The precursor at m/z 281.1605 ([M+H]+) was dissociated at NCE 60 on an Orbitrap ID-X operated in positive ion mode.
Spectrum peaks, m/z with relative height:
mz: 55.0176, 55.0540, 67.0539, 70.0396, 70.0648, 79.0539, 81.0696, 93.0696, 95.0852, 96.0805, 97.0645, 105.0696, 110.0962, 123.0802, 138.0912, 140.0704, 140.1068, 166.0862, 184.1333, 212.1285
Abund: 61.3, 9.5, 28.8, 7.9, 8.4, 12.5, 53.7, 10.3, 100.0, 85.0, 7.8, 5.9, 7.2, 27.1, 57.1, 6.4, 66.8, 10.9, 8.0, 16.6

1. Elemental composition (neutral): C13H20N4O3
2. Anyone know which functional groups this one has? carboxylic acid; amide; piperidine
3. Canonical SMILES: N1(C(=O)CCn2cncn2)CCCC(CCC(=O)O)C1
